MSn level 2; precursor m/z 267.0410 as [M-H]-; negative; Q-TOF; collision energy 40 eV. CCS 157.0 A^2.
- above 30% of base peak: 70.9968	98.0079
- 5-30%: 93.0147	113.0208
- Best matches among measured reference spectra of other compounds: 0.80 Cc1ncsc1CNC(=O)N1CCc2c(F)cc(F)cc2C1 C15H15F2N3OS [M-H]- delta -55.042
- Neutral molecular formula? C12H10F2N2OS
- Precursor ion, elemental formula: C12H9F2N2OS-
- Which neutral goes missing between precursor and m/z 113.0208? C6H6N2OS
- Equivalents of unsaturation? 8
- Deduced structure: Cc1ncsc1C(=O)NCc1cc(F)cc(F)c1
- Chemical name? N-[(3,5-difluorophenyl)methyl]-4-methyl-1,3-thiazole-5-carboxamide
